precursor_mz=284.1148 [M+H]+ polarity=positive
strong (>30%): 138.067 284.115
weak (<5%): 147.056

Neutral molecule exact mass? 283.1069. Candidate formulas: C11H22FNO2S2 (-0.3 ppm), C14H13N5O2 (+2.1 ppm), C9H13F4N5O (+6.7 ppm), C11H19F2NO3S (+7.6 ppm), C8H18ClN5O4 (+9.9 ppm); 21 CHNOPSFCl formulas within 10 ppm. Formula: C14H13N5O2. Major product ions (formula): 147.056 C8H7N2O+, 138.067 C6H8N3O+. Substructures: amide; pyridine; pyrazole. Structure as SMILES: Cc1cc(NC(=O)c2cc(-c3cccnc3)on2)n(C)n1. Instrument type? Bruker timsTOF Pro 2. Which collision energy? 20 eV. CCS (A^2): 171.9.
